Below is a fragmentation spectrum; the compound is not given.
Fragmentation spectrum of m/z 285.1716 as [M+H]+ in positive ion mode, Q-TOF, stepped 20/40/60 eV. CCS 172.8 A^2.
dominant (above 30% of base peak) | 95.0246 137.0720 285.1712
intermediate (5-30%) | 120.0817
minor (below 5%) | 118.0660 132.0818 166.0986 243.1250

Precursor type [M+H]+; M(neutral) = 285.1716 - 1.0073 = 284.1643 Da.
Q: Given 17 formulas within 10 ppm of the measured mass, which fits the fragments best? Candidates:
C13H21FN4O2 -1.9 ppm, 99%
C16H20N4O +2.2 ppm, 99%
C14H25N2O2P -3.7 ppm, 97%
C15H25ClN2O -4.3 ppm, 94%
C13H24N4OS -9.7 ppm, 99%
Result: C16H20N4O (+2.2 ppm, RDBE 9). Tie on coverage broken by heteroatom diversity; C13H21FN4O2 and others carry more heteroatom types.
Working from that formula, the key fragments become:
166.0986 C8H12N3O+, loss of C8H9N
137.0720 C7H9N2O+, loss of C9H12N2
132.0818 C9H10N+, loss of C7H11N3O
120.0817 C8H10N+, loss of C8H11N3O
95.0246 C4H3N2O+, loss of C12H18N2
Structural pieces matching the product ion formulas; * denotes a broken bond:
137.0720 *C(=O)c1ccn(C(C)C)n1
132.0818 *CCC(C*)c1ccncc1
95.0246 *C(=O)c1ccn(*)n1
Compound: CC(C)n1ccc(C(=O)N2CCC(c3ccncc3)C2)n1; Formula: C16H20N4O
